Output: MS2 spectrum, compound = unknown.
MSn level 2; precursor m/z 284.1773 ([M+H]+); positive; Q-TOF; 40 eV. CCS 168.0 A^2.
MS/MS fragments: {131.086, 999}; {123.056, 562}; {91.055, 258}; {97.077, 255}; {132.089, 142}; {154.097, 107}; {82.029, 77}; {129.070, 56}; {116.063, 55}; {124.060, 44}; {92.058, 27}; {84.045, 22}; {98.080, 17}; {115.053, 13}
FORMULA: C17H21N3O
SMILES: Cc1c(C(=O)N(C)C2CCCc3ccccc32)cnn1C
